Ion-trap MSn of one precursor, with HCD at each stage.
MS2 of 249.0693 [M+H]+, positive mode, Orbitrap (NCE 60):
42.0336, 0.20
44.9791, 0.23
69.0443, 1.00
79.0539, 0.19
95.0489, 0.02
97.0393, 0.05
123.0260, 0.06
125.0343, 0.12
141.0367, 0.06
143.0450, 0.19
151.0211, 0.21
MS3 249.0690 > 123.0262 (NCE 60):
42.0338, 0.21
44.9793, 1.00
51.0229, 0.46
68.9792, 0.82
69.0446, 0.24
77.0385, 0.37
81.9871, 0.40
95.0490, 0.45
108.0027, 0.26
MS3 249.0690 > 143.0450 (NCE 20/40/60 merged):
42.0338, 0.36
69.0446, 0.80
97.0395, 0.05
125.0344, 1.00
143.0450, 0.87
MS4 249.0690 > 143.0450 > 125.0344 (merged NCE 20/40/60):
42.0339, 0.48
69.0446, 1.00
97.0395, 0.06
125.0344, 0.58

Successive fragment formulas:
C12H13N2O2S+ -(C5H6N2O2)-> C7H7S+
Formula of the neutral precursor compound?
C12H12N2O2S
Class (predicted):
Organic oxygen compounds > Organooxygen compounds > Carbonyl compounds
Any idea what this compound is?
Enoximone
Structure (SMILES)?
CSc1ccc(C(=O)c2[nH]c(=O)[nH]c2C)cc1
